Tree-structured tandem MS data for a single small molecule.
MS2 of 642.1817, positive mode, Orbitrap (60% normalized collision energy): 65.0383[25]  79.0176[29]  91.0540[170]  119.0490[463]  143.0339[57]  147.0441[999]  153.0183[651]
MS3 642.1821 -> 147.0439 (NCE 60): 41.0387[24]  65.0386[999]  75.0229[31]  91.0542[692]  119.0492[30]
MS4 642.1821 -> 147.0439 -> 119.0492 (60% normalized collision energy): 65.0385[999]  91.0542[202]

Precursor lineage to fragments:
C31H32NO14+ -(C22H25NO12)-> C9H7O2+ -(CO)-> C8H7O+
1. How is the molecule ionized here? [M+NH4]+
2. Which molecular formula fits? C31H28O14
3. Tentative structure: O=C(C=Cc1ccc(O)cc1)OCC1OC(OC(=O)c2cc(O)c(O)c(O)c2)C(OC(=O)C=Cc2ccc(O)cc2)C(O)C1O
